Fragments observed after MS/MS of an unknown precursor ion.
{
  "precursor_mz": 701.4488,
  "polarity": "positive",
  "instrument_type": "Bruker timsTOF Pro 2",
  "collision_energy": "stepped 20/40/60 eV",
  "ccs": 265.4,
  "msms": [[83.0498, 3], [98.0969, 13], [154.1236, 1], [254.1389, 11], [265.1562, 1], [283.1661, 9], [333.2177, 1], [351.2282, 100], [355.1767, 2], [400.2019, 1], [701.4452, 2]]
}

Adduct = [2M+H]+
Neutral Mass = 350.2206
Precursor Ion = C38H61N4O8+
Fragments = 351.2282 C19H31N2O4+; 254.1389 C13H20NO4+; 98.0969 C6H12N+
Formula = C19H30N2O4
Rdbe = 6
Groups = amide, lactam, morpholine
Smiles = CC1(C)CN(C(=O)C2CC(=O)N(C3CCCC3)C2)CC2(CCOC2)O1
Name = 1-cyclopentyl-4-{7,7-dimethyl-2,6-dioxa-9-azaspiro[4.5]decane-9-carbonyl}pyrrolidin-2-one
